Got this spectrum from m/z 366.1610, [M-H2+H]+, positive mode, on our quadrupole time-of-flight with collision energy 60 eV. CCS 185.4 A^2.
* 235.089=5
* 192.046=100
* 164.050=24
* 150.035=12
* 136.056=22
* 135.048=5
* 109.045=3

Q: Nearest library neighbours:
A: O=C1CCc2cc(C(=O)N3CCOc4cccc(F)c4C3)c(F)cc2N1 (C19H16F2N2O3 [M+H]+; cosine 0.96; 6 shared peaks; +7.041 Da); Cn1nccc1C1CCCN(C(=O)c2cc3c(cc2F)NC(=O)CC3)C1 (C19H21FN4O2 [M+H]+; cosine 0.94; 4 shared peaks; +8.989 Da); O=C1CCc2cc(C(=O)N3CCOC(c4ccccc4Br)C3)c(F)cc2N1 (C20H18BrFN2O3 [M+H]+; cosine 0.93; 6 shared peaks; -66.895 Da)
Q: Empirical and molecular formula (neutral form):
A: C21H22FN3O2
Q: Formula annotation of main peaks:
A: 235.089 C12H12FN2O2+; 192.046 C10H7FNO2+; 150.035 C8H5FNO+; 136.056 C8H7FN+; 135.048 C8H6FN+
Q: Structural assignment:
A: CC1Cc2ccccc2N1CCNC(=O)c1cc2c(cc1F)NC(=O)CC2
Q: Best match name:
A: 7-fluoro-N-[2-(2-methyl-2,3-dihydro-1H-indol-1-yl)ethyl]-2-oxo-1,2,3,4-tetrahydroquinoline-6-carboxamide
